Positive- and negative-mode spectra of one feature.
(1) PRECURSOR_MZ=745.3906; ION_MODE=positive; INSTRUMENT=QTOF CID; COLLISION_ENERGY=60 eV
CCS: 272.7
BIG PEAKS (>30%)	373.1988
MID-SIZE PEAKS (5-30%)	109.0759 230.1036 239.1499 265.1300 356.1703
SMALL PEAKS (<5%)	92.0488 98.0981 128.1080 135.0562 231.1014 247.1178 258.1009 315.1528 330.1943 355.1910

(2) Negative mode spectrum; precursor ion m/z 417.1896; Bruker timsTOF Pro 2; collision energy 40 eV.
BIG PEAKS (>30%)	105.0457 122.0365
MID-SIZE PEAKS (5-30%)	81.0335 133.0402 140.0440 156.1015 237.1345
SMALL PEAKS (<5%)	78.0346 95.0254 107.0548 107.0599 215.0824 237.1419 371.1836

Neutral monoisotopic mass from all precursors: 372.1917 from 745.3906 as [2M+H]+; 372.1914 from 417.1896 as [M+HCOO]-.
Deduce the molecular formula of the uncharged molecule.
C18H24N6O3
Major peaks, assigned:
from the [M+HCOO]- precursor, 237.1345 C11H17N4O2-, 133.0402 C7H5N2O-, 122.0365 C5H4N3O-, 105.0457 C6H5N2-, 81.0335 C5H5O-
What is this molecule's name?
3-{1-[2-(2,6-dimethylmorpholin-4-yl)-2-oxoethyl]-1H-pyrazol-4-yl}-1-[(pyridin-3-yl)methyl]urea
Top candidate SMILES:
CC1CN(C(=O)Cn2cc(NC(=O)NCc3cccnc3)cn2)CC(C)O1
